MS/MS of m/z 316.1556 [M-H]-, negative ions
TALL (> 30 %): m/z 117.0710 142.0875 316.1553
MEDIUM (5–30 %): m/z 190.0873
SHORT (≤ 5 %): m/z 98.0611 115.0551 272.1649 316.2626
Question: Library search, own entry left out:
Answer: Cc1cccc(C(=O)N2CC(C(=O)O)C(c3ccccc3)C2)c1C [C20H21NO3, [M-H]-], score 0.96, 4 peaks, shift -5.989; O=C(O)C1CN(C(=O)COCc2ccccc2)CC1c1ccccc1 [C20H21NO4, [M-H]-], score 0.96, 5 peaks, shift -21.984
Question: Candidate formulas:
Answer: C18H23NO4 (+0.5 ppm), C13H24ClN5O2 (+3.2 ppm), C19H24FNS (+4.8 ppm); 26 CHNOPSFCl formulas within 10 ppm
Question: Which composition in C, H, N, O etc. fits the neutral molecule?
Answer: C18H23NO4
Question: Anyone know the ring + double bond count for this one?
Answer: 8
Question: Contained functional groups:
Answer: carboxylic acid, amide, benzene ring, pyrrolidine
Question: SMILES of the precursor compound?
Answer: CC1CC(C(=O)N2CC(C(=O)O)C(c3ccccc3)C2)CCO1
Question: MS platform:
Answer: Bruker timsTOF Pro 2
Question: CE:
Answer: 20/40/60 eV combined
Question: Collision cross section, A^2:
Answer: 182.9
